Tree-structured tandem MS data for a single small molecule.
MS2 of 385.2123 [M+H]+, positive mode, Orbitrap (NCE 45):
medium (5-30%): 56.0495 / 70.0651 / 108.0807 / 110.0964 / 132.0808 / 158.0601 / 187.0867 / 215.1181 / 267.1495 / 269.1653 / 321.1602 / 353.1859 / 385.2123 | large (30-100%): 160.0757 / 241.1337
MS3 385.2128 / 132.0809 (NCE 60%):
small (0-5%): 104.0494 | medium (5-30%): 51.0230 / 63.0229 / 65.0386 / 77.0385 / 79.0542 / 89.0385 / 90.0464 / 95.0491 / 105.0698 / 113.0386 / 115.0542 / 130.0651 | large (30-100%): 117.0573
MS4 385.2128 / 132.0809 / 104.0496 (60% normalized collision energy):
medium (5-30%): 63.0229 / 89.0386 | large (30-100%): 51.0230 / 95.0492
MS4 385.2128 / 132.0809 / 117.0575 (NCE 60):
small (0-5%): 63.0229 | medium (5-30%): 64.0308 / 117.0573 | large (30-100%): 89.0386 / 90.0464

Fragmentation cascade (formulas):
C22H29N2O4+, minus C13H19NO4 gives C9H10N+, minus C2H4 gives C7H6N+
C22H29N2O4+, minus C13H19NO4 gives C9H10N+, minus CH3 gives C8H7N+
Top-ranked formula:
C22H28N2O4
What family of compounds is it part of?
Organoheterocyclic compounds / Indolizidines
Putative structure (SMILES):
c1cccc2c1C1(CCN3CC(CC)C(C(=COC)C(=O)OC)CC31)C(=O)N2
